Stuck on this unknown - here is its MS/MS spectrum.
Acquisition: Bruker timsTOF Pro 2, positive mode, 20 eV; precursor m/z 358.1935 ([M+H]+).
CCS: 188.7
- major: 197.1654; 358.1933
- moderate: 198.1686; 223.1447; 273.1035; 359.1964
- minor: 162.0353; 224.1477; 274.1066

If [M+H]+ is correct, the neutral compound is 358.1935 - 1.0073 = 357.1862 Da.
Elemental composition C20H24FN3O2 (+2.7 ppm, RDBE 10), picked from 46 formulas within 10 ppm.
Product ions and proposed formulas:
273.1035 C15H14FN2O2+, loss of piperidine (C5H11N)
223.1447 C12H19N2O2+, loss of C8H6FN
197.1654 C11H21N2O+, loss of C9H4FNO
162.0353 C9H5FNO+, loss of C11H20N2O
Substructures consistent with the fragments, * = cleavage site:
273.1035 *C(=O)C1CCN(C(=O)c2cc3cc(F)ccc3[nH]2)CC1
223.1447 *C(=O)N1CCC(C(=O)N2CCCCC2)CC1
197.1654 *N1CCC(C(=O)N2CCCCC2)CC1
162.0353 *C(=O)c1cc2cc(F)ccc2[nH]1
We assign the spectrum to 5-fluoro-2-[4-(piperidine-1-carbonyl)piperidine-1-carbonyl]-1H-indole, formula C20H24FN3O2, SMILES O=C(c1cc2cc(F)ccc2[nH]1)N1CCC(C(=O)N2CCCCC2)CC1.
